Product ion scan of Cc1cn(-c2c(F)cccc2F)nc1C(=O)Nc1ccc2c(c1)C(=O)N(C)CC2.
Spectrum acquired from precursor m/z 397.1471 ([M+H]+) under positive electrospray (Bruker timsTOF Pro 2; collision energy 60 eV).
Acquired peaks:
100.0183 | 2 C7H2N+; 113.0202 | 3 C6H3F2+; 120.0249 | 10; 140.0312 | 58; 146.0410 | 6; 148.0312 | 6; 153.0439 | 11 C10H5N2+; 164.0311 | 5 C9H4F2N+; 166.0471 | 13; 173.0518 | 23; 176.0315 | 3 C10H4F2N+; 193.0578 | 5 C10H7F2N2+; 221.0527 | 100 C11H7F2N2O+
CCS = 202.0
